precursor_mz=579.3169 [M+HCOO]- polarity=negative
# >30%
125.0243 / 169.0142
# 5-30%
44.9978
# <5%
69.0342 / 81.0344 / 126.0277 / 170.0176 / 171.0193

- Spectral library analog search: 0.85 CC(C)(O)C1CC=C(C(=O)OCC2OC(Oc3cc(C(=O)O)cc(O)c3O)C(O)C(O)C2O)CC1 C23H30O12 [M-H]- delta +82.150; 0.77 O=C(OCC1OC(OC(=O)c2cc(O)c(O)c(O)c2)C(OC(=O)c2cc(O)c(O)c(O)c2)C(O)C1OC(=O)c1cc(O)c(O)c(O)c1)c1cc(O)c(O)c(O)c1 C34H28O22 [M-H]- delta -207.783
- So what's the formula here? C30H46O8
- Annotate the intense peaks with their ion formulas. 125.0243 C6H5O3-; 81.0344 C5H5O-; 44.9978 CHO2-
- Origin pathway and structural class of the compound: Terpenoids > Steroids > Cardenolides
- Which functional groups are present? lactone; alcohol; methoxy; steroid-type tetracycle
- Give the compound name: Neriifolin
- Identify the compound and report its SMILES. COC1C(O)C(C)OC(OC2CCC3(C)C(CCC4C3CCC3(C)C(C5=CC(=O)OC5)CCC43O)C2)C1O
- Which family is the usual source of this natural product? Apocynaceae
- Instrument: Orbitrap ID-X
- CE: 60% (normalized)
